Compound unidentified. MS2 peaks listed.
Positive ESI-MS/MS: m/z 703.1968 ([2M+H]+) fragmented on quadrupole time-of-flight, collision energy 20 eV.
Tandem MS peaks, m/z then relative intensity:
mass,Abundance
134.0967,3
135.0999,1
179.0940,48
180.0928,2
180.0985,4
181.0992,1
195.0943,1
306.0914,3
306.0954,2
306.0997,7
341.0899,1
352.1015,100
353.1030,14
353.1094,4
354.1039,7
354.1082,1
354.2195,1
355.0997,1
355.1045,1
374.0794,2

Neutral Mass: 351.0941
Precursor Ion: C34H37F2N2O8S2+
Fragments: 352.1015 C17H19FNO4S+, 134.0967 C9H12N+
Formula: C17H18FNO4S
Rdbe: 9
Groups: carboxylic acid; aniline nitrogen; sulfonamide; benzene ring; aryl fluoride
Smiles: Cc1c(F)cccc1S(=O)(=O)Nc1ccc(C(C)(C)C(=O)O)cc1
